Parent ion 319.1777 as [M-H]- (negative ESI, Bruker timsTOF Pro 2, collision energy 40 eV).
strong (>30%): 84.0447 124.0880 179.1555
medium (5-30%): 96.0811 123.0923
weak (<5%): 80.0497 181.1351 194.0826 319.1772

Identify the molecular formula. C16H24N4O3
SMILES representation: C1CC1C(=O)NC1CC(C(=O)O)CC1n1cc(C(C)(C)C)nn1
Best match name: (3S,4R)-3-(4-tert-butyl-1H-1,2,3-triazol-1-yl)-4-cyclopropaneamidocyclopentane-1-carboxylic acid
